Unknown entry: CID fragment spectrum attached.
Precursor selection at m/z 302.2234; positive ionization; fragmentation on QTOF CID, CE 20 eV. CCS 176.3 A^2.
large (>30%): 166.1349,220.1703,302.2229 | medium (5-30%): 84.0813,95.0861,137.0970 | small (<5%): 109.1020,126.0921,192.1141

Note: [M+H]+ assumed; M = 302.2234 - 1.0073 = 301.2161 Da.
8 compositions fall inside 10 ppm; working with C18H27N3O (+2.4 ppm; RDBE 7).
Top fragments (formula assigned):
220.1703 C14H22NO+, loss of C4H6N2
192.1141 C10H14N3O+, loss of C8H14
166.1349 C9H16N3+, loss of C9H12O
137.0970 C9H13O+, loss of C9H15N3
95.0861 C7H11+, loss of C11H17N3O
84.0813 C5H10N+, loss of C13H18N2O
Annotation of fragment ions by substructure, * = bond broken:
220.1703 *CC1CCCN1C(=O)CC(C1CC1)C1CC1
192.1141 *C(=O)N1CCCC1Cn1cc(C)cn1
166.1349 *N1CCCC1Cn1cc(C)cn1
137.0970 *C(=O)CC(C1CC1)C1CC1
It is 3,3-dicyclopropyl-1-{2-[(4-methyl-1H-pyrazol-1-yl)methyl]pyrrolidin-1-yl}propan-1-one, C18H27N3O; SMILES string Cc1cnn(CC2CCCN2C(=O)CC(C2CC2)C2CC2)c1.
